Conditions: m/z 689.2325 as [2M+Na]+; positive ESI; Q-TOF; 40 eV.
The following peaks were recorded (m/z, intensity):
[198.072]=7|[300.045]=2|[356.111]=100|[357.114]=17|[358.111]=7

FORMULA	C15H21F2NO3S
SMILES	CC(C)(C)N(CCS(C)(=O)=O)C(=O)Cc1ccc(F)c(F)c1
